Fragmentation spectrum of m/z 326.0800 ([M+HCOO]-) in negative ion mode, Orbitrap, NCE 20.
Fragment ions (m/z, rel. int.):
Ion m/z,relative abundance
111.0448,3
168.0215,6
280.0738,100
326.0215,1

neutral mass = 281.0819
candidate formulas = C14H16ClNO3 (-0.3 ppm), C10H17FNO5P (-3.7 ppm), C11H17ClFNO4 (-4.3 ppm); 18 CHNOPSFCl formulas within 5 ppm
formula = C14H16ClNO3
rdbe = 7
groups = carboxylic acid; amide; benzene ring; aryl chloride
smiles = Cc1ccc(C(=O)NC2CCC(C(=O)O)C2)cc1Cl
